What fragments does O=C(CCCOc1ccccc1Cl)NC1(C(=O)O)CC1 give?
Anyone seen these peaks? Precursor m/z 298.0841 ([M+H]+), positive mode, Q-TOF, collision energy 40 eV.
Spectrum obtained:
strong (>30%): 124.076 [C7H10NO+] 82.028 [C4H4NO+]
medium (5-30%): 155.027 [C8H8ClO+] 141.010 [C7H6ClO+] 96.081 [C6H10N+] 69.033 [C4H5O+]
weak (<5%): 170.080 [C8H12NO3+] 143.049 [C10H7O+] 115.054 [C9H7+] 110.999 [C6H4Cl+] 77.037 [C6H5+]
Collision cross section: 165.4
